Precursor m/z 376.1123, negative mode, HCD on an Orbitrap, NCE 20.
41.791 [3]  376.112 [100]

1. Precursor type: [M-H]-
2. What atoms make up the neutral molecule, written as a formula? C21H19N3O2S
3. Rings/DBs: 14
